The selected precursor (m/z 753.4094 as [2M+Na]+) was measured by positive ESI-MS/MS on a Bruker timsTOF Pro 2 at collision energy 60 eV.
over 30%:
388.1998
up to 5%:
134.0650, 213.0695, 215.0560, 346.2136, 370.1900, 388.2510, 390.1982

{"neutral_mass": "365.2103", "formula": "C22H27N3O2", "smiles": "c1(N2CCC(CNC(=O)CNC(=O)c3cc(C)cc(C)c3)C2)ccccc1"}
